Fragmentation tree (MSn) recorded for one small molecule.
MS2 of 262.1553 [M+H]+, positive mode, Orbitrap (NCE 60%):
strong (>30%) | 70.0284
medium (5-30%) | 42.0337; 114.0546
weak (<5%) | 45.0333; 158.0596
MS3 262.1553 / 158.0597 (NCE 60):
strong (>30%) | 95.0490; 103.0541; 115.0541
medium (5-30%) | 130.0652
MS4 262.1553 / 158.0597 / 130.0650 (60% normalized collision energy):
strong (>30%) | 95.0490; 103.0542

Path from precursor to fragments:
C14H20N3O2+, minus C4H12N2O gives C10H8NO+, minus CO gives C9H8N+
Assigned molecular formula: C14H19N3O2. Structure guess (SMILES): NC1c2ccccc2CC1NC(=O)N1CCOCC1.
